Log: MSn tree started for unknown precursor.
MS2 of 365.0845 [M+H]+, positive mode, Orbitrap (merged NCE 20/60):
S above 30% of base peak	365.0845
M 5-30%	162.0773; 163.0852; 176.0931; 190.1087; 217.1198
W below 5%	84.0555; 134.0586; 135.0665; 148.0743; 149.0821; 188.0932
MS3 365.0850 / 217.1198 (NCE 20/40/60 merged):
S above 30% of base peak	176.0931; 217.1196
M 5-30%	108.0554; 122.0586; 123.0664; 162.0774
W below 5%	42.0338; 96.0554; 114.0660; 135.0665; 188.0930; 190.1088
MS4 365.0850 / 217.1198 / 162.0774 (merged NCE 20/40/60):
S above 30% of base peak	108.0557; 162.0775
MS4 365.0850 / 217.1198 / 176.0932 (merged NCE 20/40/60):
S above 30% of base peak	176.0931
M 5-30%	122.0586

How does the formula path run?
C14H17N6O2S2+, minus C4H4O2S2 gives C10H13N6+, minus C3H5N gives C7H8N5+
C14H17N6O2S2+, minus C4H4O2S2 gives C10H13N6+, minus C2H3N gives C8H10N5+
formula: C14H16N6O2S2
smiles: Cc1nnc2cc(N3CCN(S(=O)(=O)c4cccs4)CC3)cnn12
name: 1-{3-METHYL-[1,2,4]TRIAZOLO[4,3-B]PYRIDAZIN-7-YL}-4-(THIOPHENE-2-SULFONYL)PIPERAZINE
